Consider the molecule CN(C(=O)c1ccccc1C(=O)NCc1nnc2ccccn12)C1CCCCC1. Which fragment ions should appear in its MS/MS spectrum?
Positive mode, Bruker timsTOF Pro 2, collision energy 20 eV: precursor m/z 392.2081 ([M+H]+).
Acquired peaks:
- dominant (> 30 %): 279.0882 [C15H11N4O2+]
- intermediate (5–30 %): 132.0562 [C7H6N3+], 162.0554 [C9H8NO2+], 244.1337 [C15H18NO2+], 392.2081 [C22H26N5O2+]
- minor (≤ 5 %): 114.1282 [C7H16N+]
